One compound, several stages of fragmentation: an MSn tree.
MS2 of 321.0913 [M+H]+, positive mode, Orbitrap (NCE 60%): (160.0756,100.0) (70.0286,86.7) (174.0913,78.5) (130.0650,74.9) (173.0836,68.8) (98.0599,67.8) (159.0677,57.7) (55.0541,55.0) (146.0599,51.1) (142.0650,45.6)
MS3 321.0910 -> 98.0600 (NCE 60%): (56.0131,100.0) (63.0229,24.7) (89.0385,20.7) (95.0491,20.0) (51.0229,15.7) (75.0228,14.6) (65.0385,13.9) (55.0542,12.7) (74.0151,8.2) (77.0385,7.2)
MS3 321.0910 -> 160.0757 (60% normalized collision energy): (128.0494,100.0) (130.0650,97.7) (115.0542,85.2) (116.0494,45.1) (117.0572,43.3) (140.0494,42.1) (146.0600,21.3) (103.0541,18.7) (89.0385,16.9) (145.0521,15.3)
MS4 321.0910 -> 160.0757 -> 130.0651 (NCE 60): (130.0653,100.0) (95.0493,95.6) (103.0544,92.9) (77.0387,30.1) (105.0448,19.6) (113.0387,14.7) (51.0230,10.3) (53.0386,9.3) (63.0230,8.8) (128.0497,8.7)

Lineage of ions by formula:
C15H17N2O4S+ -(C10H9NO3S)-> C5H8NO+
C15H17N2O4S+ -(C5H7NO3S)-> C10H10NO+ -(CH2O)-> C9H8N+
Formula	C15H16N2O4S
Smiles	COc1cc(C(=O)N2CCS(=O)(=O)CC2)c2ccccc2n1
